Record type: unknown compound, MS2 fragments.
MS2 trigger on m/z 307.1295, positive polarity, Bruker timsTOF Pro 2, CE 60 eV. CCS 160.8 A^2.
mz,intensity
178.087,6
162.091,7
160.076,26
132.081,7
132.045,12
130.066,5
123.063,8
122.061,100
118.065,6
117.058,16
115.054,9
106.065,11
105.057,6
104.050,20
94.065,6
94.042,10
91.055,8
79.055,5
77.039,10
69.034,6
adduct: [M+H]+
precursor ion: C15H19N2O5+
fragments: 160.076 C10H10NO+, 132.045 C8H6NO+, 122.061 C7H8NO+, 117.058 C8H7N+, 104.050 C7H6N+
diagnostic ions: 77.039 = phenyl
formula: C15H18N2O5
rdbe: 8
name: 2-{N-methyl-2-[4-(2-oxopyrrolidin-1-yl)phenoxy]acetamido}acetic acid
smiles: CN(CC(=O)O)C(=O)COc1ccc(N2CCCC2=O)cc1
